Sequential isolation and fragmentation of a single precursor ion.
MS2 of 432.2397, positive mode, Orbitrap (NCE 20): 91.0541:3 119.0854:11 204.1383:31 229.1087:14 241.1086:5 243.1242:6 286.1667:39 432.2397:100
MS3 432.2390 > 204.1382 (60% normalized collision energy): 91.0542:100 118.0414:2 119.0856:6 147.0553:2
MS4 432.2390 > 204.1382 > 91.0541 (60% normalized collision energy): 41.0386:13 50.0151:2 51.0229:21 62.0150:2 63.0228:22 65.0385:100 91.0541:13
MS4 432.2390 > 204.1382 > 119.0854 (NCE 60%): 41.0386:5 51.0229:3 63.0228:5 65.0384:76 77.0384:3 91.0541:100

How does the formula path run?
C25H30N5O2+ -(C12H12N4O)-> C13H18NO+ -(C6H11NO)-> C7H7+
C25H30N5O2+ -(C12H12N4O)-> C13H18NO+ -(C4H7NO)-> C9H11+
How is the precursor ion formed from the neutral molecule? [M+H]+
Which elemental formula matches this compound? C25H29N5O2
What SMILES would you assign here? CCC(C(=O)N1CCCN(c2ncccc2-c2nc(C3CC3)no2)CC1)c1ccccc1
Annotated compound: 1-{4-[3-(3-CYCLOPROPYL-1,2,4-OXADIAZOL-5-YL)PYRIDIN-2-YL]-1,4-DIAZEPAN-1-YL}-2-PHENYLBUTAN-1-ONE
